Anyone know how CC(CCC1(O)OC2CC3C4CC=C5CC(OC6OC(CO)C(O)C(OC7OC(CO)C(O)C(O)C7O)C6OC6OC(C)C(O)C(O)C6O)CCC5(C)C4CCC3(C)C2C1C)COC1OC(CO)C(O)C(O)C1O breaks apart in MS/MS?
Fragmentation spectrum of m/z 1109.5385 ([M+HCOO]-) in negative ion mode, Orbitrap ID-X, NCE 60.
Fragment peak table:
mz = 59.013 | abundance = 69
mz = 71.013 | abundance = 100
mz = 85.029 | abundance = 64
mz = 89.024 | abundance = 48
mz = 101.024 | abundance = 61
mz = 113.024 | abundance = 78
